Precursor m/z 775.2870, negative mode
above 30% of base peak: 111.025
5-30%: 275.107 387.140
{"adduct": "[2M-H]-", "formula": "C17H25FN2O5S", "smiles": "N1(S(=O)(=O)CC)CCC(N(CCOc2ccccc2F)CC(=O)O)CC1", "name": "2-{[1-(ethanesulfonyl)piperidin-4-yl][2-(2-fluorophenoxy)ethyl]amino}acetic acid", "instrument": "Bruker timsTOF Pro 2", "collision_energy": "40 eV", "ccs": "265.3"}
